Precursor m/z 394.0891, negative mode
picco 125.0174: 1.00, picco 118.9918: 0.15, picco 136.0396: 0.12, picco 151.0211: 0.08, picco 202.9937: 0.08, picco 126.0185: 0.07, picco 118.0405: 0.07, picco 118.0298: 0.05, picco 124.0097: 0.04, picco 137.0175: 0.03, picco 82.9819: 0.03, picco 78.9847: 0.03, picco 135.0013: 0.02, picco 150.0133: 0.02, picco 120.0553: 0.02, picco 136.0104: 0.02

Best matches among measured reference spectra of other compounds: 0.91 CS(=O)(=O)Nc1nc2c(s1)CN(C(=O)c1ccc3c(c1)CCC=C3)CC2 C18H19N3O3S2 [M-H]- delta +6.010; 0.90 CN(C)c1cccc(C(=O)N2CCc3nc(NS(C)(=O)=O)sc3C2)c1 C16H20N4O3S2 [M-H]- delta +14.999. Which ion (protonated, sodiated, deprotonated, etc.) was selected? [M-H]-. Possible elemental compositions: C17H21N3O4S2 (-2.5 ppm), C13H24ClF2NO6S (-4.3 ppm), C18H19F2N3OS2 (+6.6 ppm); 168 CHNOPSFCl formulas within 10 ppm. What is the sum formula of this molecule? C17H21N3O4S2. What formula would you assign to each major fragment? 136.0396 C7H6NO2-, 125.0174 C5H5N2S-, 118.0298 C7H4NO-. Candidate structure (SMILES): CC(C)Oc1ccccc1C(=O)N1CCc2nc(NS(C)(=O)=O)sc2C1. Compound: N-{5-[2-(propan-2-yloxy)benzoyl]-4H,5H,6H,7H-[1,3]thiazolo[5,4-c]pyridin-2-yl}methanesulfonamide. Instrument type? Bruker timsTOF Pro 2. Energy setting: 60 eV. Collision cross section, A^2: 207.4.
